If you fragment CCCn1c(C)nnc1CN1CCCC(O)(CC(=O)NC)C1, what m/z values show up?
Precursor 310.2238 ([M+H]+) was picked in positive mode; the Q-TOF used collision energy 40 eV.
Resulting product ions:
82.0655: I = 12 C5H8N+, 94.0654: I = 4 C6H8N+, 96.0815: I = 35 C6H10N+, 108.0821: I = 11 C7H10N+, 110.0968: I = 6 C7H12N+, 112.0765: I = 55 C6H10NO+, 124.0765: I = 34 C7H10NO+, 126.0921: I = 10 C7H12NO+, 126.1038: I = 7 C6H12N3+, 136.0767: I = 59 C8H10NO+, 138.0921: I = 13 C8H12NO+, 142.0872: I = 23 C7H12NO2+, 154.0875: I = 6 C8H12NO2+, 155.1187: I = 25 C8H15N2O+, 167.1187: I = 70 C9H15N2O+, 185.1294: I = 100 C9H17N2O2+
Ion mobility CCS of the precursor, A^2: 174.2
